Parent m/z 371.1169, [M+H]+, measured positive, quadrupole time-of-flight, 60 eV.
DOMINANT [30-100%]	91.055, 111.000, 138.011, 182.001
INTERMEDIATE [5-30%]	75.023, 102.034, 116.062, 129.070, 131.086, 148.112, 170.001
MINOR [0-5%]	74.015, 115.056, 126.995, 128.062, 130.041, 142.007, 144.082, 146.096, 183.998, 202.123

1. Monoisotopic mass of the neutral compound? 370.1084
2. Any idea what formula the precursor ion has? C20H20ClN2O3+
3. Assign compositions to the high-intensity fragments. 182.001 C8H5ClNO2+, 138.011 C7H5ClN+, 91.055 C7H7+
4. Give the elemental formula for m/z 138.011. C7H5ClN+
5. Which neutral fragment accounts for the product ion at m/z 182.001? C12H15NO
6. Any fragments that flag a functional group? 91.055 = benzyl/tropylium
7. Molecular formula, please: C20H19ClN2O3
8. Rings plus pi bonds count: 12
9. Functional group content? amide, benzene ring, aryl chloride
10. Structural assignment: CC1Cc2ccccc2CN1C(=O)CCn1c(=O)oc2cc(Cl)ccc21
